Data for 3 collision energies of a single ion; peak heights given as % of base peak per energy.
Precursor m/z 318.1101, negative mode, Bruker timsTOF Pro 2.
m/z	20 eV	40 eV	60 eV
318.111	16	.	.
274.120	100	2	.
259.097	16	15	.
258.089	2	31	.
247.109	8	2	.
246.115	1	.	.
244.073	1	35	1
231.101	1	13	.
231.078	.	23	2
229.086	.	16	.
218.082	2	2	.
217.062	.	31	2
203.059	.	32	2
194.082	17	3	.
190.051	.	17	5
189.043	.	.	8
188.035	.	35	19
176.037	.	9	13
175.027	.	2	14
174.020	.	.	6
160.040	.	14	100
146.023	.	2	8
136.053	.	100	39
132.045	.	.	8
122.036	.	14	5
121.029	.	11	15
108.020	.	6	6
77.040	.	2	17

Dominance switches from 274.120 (C14H16N3O3-) to 160.040 (C9H6NO2-) across the collision energy range.
Ionized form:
[M-H]-
Fragment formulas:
274.120 C14H16N3O3-; 258.089 C13H12N3O3-; 244.073 C12H10N3O3-; 231.078 C12H11N2O3-; 194.082 C10H12NO3-; 176.037 C9H6NO3-; 160.040 C9H6NO2-; 136.053 C6H6N3O-
Neutral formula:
C15H17N3O5
SMILES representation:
COc1cc(C(=O)Nc2cnn(CC(=O)O)c2)cc(OC)c1C
